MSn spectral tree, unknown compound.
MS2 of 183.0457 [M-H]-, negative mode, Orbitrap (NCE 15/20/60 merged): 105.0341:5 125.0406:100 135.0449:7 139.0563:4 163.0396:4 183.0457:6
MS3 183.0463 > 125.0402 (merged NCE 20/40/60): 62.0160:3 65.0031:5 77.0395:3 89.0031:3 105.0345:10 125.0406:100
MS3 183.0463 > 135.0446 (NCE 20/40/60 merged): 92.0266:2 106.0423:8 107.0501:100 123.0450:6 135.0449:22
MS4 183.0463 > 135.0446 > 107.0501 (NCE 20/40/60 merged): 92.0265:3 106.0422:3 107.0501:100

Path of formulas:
C9H8FO3- -(C2H2O2)-> C7H6FO-
C9H8FO3- -(CHFO)-> C8H7O2- -(CO)-> C7H7O-
1. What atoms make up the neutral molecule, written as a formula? C9H9FO3
2. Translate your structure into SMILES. Cc1ccc(F)c(OCC(=O)O)c1
